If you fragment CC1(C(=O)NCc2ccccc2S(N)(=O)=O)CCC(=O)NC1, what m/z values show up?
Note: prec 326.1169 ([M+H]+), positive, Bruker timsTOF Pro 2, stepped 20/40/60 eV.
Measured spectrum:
109.011 = 0.21 (C6H5S+) / 112.076 = 0.59 (C6H10NO+) / 134.007 = 0.37 (C7H4NS+) / 139.087 = 0.68 (C7H11N2O+) / 170.028 = 0.48 (C7H8NO2S+) / 187.054 = 0.14 (C7H11N2O2S+) / 252.069 = 0.13 (C12H14NO3S+) / 280.064 = 0.54 (C13H14NO4S+) / 281.075 = 0.15 (C13H15NO4S+) / 297.091 = 0.24 (C13H17N2O4S+) / 309.091 = 0.21 (C14H17N2O4S+) / 326.117 = 1.00 (C14H20N3O4S+)
CCS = 164.0
